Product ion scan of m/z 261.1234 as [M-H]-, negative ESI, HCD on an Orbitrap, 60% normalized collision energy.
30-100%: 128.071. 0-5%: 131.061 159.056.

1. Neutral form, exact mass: 262.1317
2. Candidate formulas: C9H19ClN6O (-0.8 ppm), C7H15FN8O2 (+1.8 ppm), C12H20F2N2S (-3.2 ppm), C14H18N2O3 (-4.1 ppm); 7 CHNOPSFCl formulas within 5 ppm
3. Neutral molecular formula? C14H18N2O3
4. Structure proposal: Cc1cccc(NC(=O)N2CCC(C(=O)O)CC2)c1
